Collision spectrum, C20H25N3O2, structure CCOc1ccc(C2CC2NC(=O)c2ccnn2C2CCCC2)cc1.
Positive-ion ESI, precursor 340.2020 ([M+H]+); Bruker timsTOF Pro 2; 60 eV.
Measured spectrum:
133.0656:441[C9H9O+] 115.0551:73[C9H7+] 107.0498:475[C7H7O+] 105.0704:651[C8H9+] 103.0548:110[C8H7+] 95.0246:999[C4H3N2O+] 79.0551:136[C6H7+] 77.0395:172[C6H5+]
